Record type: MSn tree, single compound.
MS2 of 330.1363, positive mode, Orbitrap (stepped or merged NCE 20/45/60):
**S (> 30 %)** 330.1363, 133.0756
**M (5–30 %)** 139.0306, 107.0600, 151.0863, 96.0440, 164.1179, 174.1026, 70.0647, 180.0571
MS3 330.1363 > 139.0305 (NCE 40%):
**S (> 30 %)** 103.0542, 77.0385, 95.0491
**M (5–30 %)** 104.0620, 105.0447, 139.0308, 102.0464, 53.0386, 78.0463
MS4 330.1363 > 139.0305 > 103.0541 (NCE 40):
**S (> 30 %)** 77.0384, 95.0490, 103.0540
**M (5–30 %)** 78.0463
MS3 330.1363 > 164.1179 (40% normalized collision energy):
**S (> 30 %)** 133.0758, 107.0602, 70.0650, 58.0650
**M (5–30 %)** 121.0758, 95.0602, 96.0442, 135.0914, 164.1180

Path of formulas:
C18H21ClN3O+ -(C10H13N3O)-> C8H8Cl+ -(ClH)-> C8H7+
C18H21ClN3O+ -(C9H7ClO)-> C9H14N3+
Question: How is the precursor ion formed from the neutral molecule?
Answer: [M+H]+
Question: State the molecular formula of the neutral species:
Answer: C18H20ClN3O
Question: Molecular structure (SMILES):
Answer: CN(C(=O)CCc1cccc(Cl)c1)C1CN(c2ccccn2)C1
